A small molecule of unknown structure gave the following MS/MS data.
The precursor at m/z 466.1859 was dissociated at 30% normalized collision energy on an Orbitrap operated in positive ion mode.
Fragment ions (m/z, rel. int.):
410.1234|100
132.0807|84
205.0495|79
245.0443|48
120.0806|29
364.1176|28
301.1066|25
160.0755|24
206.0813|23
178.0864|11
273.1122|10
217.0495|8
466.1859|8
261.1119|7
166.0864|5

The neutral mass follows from [M+H]+ as 466.1859 - 1.0073 = 465.1786 Da.
Formula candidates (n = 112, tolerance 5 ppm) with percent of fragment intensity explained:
C24H29F2NO4S +0.2 ppm, 100%
C26H27NO7 -0.3 ppm, 100%
C17H29F2N7O2S2 -1.3 ppm, 100%
C21H28ClN5O5 +1.6 ppm, 94%
C19H27N7O5S -1.8 ppm, 100%
Rather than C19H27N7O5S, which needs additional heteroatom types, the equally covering C26H27NO7 is selected (-0.3 ppm, RDBE 14).
Formulas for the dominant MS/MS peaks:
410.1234 C22H20NO7+, loss of C4H8
245.0443 C13H9O5+, loss of C13H19NO2
205.0495 C11H9O4+, loss of C15H19NO3
132.0807 C9H10N+, loss of C17H18O7
120.0806 C8H10N+, loss of C18H18O7; phenylalanine immonium
This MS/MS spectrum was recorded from Cc1cc(=O)oc2c3c(cc(OCC(=O)NC(Cc4ccccc4)C(=O)O)c12)OC(C)(C)CC3, which has the formula C26H27NO7.
State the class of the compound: Carboxylic acids and derivatives
